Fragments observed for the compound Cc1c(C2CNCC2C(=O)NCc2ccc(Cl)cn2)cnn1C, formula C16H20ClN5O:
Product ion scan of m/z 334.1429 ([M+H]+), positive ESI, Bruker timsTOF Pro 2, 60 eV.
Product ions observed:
productMz = [109.0768, 126.0112, 123.0924, 121.0769, 138.1033, 135.0921, 107.0621, 150.1032]
h = [100, 48, 30, 19, 18, 10, 10, 10]
ann = ["C6H9N2+", "C6H5ClN+", "C7H11N2+", "", "C7H12N3+", "C8H11N2+", "", "C8H12N3+"]
